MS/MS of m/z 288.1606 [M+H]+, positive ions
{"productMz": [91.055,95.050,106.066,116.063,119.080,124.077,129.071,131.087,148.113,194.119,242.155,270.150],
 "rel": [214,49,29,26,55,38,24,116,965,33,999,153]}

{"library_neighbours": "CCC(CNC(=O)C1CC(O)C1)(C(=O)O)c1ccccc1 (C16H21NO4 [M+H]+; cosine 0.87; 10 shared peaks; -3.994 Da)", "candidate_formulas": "C10H21N7OS (+1.7 ppm), C8H23FN5O3P (+3.7 ppm), C17H21NO3 (+4.1 ppm), C12H22ClN5O (+7.1 ppm); 17 CHNOPSFCl formulas within 10 ppm", "formula": "C17H21NO3", "groups": "carboxylic acid, amide, benzene ring", "smiles": "O=C(O)C(CC)(CNC(=O)C1CC=CC1)c1ccccc1", "instrument": "Bruker timsTOF Pro 2", "collision_energy": "20/40/60 eV combined", "ccs": "162.8"}
